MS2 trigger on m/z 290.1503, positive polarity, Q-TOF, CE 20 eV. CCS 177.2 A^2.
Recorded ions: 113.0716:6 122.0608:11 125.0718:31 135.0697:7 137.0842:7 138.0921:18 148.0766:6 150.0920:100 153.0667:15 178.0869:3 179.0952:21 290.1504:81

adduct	[M+H]+
neutral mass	289.1426
formula	C15H19N3O3
precursor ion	C15H20N3O3+
smiles	O=C(COc1cnn(CC)c1)Nc1cc(C)ccc1OC
